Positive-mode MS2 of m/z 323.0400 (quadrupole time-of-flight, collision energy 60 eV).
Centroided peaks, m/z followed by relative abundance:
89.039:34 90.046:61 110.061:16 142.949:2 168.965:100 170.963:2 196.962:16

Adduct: [M+H]+
Neutral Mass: 322.0317
Precursor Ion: C14H16BrN2O2+
Fragments: 196.962 C8H6BrO+, 168.965 C7H6Br+, 110.061 C6H8NO+, 90.046 C7H6+, 89.039 C7H5+
Formula: C14H15BrN2O2
Rdbe: 8
Groups: amide; benzene ring; aryl bromide
Smiles: Cc1cc(Br)cc(C(=O)NCc2nc(C)c(C)o2)c1
